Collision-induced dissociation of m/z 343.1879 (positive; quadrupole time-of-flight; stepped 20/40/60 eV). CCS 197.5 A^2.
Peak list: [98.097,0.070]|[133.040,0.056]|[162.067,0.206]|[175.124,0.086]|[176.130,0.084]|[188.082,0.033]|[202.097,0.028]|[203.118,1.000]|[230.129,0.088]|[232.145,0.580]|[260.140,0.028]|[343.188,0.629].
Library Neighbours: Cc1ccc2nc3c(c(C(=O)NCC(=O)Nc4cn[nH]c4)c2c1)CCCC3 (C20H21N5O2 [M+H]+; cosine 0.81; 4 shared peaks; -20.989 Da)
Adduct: [M+H]+
Formula: C17H22N6O2
Fragments: 232.145 C13H18N3O+, 230.129 C13H16N3O+, 203.118 C12H15N2O+, 176.130 C11H16N2+, 175.124 C11H15N2+, 162.067 C8H8N3O+, 133.040 C7H5N2O+, 98.097 C6H12N+
Smiles: C1(C)CCN(c2ccc(C(=O)NCC(=O)Nc3cn[nH]c3)cn2)CC1
Name: 2-{[6-(4-methylpiperidin-1-yl)pyridin-3-yl]formamido}-N-(1H-pyrazol-4-yl)acetamide
